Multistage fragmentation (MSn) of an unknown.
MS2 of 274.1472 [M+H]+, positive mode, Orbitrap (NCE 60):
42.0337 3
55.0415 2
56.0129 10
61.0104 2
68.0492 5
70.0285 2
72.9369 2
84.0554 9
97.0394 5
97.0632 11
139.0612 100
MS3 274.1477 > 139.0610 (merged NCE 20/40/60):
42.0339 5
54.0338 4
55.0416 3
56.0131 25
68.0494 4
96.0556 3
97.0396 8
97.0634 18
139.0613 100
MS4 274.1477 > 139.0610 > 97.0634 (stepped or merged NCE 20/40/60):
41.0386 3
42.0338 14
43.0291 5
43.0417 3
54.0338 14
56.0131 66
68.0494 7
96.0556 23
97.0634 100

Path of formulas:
C11H18F2N5O+ -(C6H11F2N)-> C5H7N4O+ -(CNO)-> C4H7N3+
- What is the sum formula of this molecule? C11H17F2N5O
- Tentative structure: Cn1nncc1CNC(=O)NC1CCC(F)(F)CC1
